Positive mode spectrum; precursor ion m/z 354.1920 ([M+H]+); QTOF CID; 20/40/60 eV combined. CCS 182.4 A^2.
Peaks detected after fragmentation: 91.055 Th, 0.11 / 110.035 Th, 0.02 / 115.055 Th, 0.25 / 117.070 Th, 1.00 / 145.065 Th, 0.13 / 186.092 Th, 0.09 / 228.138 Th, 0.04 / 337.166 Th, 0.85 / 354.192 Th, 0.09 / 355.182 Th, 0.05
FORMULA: C19H23N5O2
SMILES: NC(=O)c1ncn(C2CCN(C(=O)C3(c4ccccc4)CC3)CC2)c1N
